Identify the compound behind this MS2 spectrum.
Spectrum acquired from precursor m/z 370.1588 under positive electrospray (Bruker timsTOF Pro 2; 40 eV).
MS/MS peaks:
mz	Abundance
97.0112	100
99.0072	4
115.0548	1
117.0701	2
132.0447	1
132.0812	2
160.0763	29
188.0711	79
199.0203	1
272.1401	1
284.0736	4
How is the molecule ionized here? [M+H]+. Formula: C20H23N3O2S. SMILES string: O=C(c1cccc(N2CCCC2=O)c1)N1CCN(Cc2ccsc2)CC1. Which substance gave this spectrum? 1-(3-{4-[(thiophen-3-yl)methyl]piperazine-1-carbonyl}phenyl)pyrrolidin-2-one.
